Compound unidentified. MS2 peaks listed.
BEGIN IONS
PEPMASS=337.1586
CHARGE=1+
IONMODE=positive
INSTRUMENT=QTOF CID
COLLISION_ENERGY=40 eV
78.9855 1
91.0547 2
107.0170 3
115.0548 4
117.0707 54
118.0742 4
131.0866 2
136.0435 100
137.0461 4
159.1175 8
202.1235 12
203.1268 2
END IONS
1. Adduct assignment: [M+H]+
2. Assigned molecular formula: C17H24N2O3S
3. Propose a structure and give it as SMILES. C(NC(=O)N1CCS(=O)(=O)CC1)C1(C)CCCc2ccccc21
4. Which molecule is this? N-[(1-methyl-1,2,3,4-tetrahydronaphthalen-1-yl)methyl]-1,1-dioxo-1lambda6-thiomorpholine-4-carboxamide
